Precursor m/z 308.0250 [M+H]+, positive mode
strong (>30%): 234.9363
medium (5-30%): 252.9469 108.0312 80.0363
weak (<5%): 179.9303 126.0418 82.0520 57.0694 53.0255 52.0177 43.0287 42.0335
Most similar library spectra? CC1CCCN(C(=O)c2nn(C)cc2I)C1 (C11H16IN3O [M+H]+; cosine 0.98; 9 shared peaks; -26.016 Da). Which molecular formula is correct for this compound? C9H14IN3O. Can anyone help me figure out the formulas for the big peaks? 234.9363 C5H4IN2O+; 108.0312 C5H4N2O+; 80.0363 C4H4N2+. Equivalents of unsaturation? 4. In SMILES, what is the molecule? CCC(C)NC(=O)c1nn(C)cc1I. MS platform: Orbitrap ID-X. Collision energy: 60% (normalized).
